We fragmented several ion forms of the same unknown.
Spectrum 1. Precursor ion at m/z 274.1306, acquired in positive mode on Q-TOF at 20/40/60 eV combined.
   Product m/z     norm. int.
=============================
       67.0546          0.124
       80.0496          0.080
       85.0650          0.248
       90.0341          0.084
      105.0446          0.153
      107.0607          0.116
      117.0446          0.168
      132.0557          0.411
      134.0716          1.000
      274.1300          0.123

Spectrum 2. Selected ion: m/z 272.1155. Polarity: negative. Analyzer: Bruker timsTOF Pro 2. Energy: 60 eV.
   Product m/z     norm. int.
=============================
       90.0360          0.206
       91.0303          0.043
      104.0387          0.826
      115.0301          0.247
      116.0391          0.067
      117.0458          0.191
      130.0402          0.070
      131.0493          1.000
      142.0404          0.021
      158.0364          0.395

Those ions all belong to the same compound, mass 273.1233 from 274.1306 as [M+H]+, 273.1228 from 272.1155 as [M-H]-.
- Which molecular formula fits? C13H15N5O2
- What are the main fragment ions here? from the [M+H]+ precursor, 90.0341 C6H4N+; 85.0650 C5H9O+; 80.0496 C5H6N+; 67.0546 C5H7+
- Give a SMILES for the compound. O=C(Nc1cccc(-n2cnnn2)c1)C1CCOCC1
